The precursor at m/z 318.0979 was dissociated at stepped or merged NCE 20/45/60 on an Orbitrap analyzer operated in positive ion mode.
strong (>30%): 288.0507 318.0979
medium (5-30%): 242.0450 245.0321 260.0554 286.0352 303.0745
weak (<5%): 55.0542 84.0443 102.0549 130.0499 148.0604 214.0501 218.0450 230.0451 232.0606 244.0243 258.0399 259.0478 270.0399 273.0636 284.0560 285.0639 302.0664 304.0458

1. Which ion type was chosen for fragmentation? [M+H]+
2. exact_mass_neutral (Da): 317.0899
3. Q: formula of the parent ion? C16H16NO6+
4. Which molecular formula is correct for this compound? C16H15NO6
5. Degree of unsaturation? 10
6. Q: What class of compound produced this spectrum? Benzoquinolines
7. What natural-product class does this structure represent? Alkaloids; Anthranilic acid alkaloids; Acridone alkaloids
8. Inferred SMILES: c1cc2c(=O)c3c(O)cc(O)c(OC)c3n(C)c2c(OC)c1O
9. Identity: buxifoliadine-H
10. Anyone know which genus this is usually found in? Atalantia
